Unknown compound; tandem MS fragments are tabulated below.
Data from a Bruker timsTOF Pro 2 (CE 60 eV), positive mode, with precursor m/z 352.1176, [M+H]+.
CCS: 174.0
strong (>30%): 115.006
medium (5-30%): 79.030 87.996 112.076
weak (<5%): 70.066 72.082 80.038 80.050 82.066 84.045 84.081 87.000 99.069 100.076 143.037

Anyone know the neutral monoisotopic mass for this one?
351.1098
PRECURSOR_FORMULA:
C15H19ClN5O3+
Assign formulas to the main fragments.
115.006 C4H4ClN2+, 112.076 C6H10NO+, 79.030 C4H3N2+
Identify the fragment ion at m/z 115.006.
C4H4ClN2+
Which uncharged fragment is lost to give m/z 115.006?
C11H15N3O3
Marker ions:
100.076 = methylene-morpholinium
Give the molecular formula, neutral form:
C15H18ClN5O3
How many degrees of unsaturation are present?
9
What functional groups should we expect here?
amide; morpholine; pyrazole; aryl chloride
SMILES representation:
CC1CN(C(=O)Cn2cc(Cl)cn2)CC(c2nc(C3CC3)no2)O1
